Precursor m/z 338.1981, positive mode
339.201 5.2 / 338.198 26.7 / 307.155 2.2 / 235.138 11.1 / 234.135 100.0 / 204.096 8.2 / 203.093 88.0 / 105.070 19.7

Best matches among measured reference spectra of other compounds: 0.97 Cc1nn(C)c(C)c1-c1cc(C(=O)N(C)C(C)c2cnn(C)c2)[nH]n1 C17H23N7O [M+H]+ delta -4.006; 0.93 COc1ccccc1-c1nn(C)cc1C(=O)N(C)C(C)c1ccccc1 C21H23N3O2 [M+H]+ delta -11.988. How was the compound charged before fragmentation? [M+H]+. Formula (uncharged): C19H23N5O. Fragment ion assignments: 234.135 C11H16N5O+, 203.093 C10H11N4O+, 105.070 C8H9+. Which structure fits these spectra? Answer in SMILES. CCn1cc(C(=O)N(C)C(C)c2ccccc2)c(-c2cnn(C)c2)n1. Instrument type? Bruker timsTOF Pro 2. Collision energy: 20 eV. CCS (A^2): 185.7.
